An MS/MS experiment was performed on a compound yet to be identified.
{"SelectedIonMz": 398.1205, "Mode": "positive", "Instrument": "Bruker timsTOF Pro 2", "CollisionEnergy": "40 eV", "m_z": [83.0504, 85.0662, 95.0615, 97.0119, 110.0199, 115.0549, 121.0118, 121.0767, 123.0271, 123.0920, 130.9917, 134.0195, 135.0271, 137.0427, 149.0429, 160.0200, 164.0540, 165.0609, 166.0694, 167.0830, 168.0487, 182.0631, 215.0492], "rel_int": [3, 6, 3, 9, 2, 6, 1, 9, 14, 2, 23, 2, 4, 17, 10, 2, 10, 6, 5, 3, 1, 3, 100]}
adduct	[M+H]+
formula	C17H23N3O4S2
smiles	O=S(=O)(c1cnn(C2CCOCC2)c1)N1CC(CO)C(c2ccsc2)C1
name	(1-{[1-(oxan-4-yl)-1H-pyrazol-4-yl]sulfonyl}-4-(thiophen-3-yl)pyrrolidin-3-yl)methanol
